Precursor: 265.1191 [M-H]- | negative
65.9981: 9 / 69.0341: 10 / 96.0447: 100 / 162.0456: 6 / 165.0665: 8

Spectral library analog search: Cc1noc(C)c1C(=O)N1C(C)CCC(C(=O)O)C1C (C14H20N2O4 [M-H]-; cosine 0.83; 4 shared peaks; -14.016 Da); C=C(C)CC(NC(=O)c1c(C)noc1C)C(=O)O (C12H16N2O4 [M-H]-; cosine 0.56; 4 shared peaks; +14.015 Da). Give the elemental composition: C13H18N2O4. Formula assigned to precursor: C13H17N2O4-. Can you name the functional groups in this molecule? carboxylic acid, amide, piperidine. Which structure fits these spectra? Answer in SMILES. N1(C(=O)c2c(C)noc2C)CC(C(=O)O)CCC1C. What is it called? 1-(3,5-dimethyl-1,2-oxazole-4-carbonyl)-6-methylpiperidine-3-carboxylic acid. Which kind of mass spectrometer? Bruker timsTOF Pro 2. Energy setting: 40 eV. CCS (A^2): 173.7.
